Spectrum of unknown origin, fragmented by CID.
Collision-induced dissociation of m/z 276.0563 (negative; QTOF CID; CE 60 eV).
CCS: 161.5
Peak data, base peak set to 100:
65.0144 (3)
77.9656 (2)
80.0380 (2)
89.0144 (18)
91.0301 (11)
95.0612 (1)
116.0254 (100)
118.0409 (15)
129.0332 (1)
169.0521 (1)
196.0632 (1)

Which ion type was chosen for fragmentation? [M-H]-
What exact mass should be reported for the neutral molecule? 277.0633
MS2 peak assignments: 118.0409 C6H4N3-, 116.0254 C6H2N3-, 89.0144 C5HN2-
Formula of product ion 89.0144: C5HN2-
Predicted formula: C11H11N5O2S
Can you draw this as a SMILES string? CCn1cc(S(=O)(=O)Nc2ccc(C#N)cn2)cn1
Identify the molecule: N-(5-cyanopyridin-2-yl)-1-ethyl-1H-pyrazole-4-sulfonamide
